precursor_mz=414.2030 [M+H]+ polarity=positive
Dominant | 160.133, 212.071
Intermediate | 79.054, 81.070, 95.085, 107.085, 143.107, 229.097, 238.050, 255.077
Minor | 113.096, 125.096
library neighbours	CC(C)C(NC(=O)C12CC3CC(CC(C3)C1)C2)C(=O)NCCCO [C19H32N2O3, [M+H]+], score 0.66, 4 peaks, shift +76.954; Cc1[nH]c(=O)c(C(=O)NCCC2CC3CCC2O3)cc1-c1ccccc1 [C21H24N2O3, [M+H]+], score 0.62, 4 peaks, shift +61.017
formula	C22H27N3O5
smiles	C(O)CC(NC(=O)Nc1ccc(Oc2ccccc2C(N)=O)cc1)C1CCOCC1
instrument	Orbitrap ID-X
collision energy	NCE 30%
